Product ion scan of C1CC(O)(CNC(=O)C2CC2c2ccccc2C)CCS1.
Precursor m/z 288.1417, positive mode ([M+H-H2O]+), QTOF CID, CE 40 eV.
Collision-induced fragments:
Large [above 30% of base peak]: 79.054 113.042 131.086 141.071 144.057 159.081 | Medium [5-30%]: 91.054 115.055
Ion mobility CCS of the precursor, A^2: 172.3
